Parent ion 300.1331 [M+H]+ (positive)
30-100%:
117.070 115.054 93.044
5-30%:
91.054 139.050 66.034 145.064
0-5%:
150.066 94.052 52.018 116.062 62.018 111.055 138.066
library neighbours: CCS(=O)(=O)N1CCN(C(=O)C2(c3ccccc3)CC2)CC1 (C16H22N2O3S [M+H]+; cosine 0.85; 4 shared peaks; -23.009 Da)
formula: C16H17N3O3
diagnostic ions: 91.054 = benzyl/tropylium
smiles: Cc1cc(C(=O)NCC(Cc2ccccc2)C(=O)O)ncn1
instrument: Orbitrap ID-X
collision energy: NCE 60%
